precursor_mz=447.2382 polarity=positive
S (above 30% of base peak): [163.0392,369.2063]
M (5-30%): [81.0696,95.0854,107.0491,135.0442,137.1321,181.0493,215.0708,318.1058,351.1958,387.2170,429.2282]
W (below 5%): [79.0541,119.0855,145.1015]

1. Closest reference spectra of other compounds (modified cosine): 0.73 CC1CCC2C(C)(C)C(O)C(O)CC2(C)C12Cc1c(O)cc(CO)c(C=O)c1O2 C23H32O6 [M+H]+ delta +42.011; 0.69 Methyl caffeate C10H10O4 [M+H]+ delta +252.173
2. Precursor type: [M+H]+
3. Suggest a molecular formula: C25H34O7
4. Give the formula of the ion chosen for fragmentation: C25H35O7+
5. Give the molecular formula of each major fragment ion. 387.2170 C23H31O5+; 369.2063 C23H29O4+; 351.1958 C23H27O3+; 215.0708 C13H11O3+; 163.0392 C9H7O3+
6. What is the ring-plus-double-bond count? 9
7. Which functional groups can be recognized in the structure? ester, aldehyde, phenol, alcohol, benzene ring
8. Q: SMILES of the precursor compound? C(=O)c1c(CO)cc(O)c2c1OC1(C2)C(C)CCC2C(C)(C)C(OC(C)=O)C(O)CC21C
9. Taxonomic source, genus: Stachybotrys
10. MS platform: Orbitrap ID-X
11. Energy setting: merged NCE 15/20/60
